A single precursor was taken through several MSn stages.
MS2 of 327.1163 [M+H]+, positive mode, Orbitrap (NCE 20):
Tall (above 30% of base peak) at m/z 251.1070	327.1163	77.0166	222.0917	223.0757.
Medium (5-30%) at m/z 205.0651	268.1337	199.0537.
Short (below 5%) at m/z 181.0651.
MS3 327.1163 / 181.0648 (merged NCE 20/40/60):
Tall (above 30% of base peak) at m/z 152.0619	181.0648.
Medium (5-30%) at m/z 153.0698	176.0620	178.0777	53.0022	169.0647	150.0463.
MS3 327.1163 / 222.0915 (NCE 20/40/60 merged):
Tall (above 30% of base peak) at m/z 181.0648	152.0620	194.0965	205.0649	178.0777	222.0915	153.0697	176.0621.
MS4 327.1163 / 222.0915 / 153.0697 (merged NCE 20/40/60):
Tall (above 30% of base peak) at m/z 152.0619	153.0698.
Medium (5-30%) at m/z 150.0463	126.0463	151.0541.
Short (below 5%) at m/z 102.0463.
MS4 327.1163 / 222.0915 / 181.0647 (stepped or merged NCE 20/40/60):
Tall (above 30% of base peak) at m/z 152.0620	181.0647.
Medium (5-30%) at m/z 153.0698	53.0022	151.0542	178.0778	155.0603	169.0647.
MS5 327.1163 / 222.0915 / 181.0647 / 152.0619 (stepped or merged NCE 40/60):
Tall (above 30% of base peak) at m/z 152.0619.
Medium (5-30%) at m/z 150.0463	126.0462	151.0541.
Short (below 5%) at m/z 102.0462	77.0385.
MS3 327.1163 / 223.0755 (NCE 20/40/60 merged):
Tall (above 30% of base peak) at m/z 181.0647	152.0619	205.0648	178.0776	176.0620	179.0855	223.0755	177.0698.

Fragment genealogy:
C18H19N2O2S+, minus C3H7NOS gives C15H12NO+, minus C2H3N gives C13H9O+, minus CHO gives C12H8+
C18H19N2O2S+, minus C3H8N2S gives C15H11O2+
Question: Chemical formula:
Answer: C18H18N2O2S
Question: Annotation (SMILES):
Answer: CCOC(=O)C1=C(C)NC(=S)NC1c1ccc2ccccc2c1
Question: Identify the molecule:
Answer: ethyl 6-methyl-4-(2-naphthyl)-2-thioxo-1,2,3,4-tetrahydro-5-pyrimidinecarboxylate
